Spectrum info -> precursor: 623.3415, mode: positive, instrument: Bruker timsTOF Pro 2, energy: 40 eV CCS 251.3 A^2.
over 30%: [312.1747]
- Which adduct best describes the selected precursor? [2M+H]+
- Give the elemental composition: C15H25N3O2S
